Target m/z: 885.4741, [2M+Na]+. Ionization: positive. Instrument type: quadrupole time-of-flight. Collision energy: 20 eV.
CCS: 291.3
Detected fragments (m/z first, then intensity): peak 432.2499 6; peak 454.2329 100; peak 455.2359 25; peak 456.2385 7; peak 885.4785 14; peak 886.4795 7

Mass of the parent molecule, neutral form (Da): 431.2420. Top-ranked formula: C23H33N3O5. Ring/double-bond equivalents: 9.
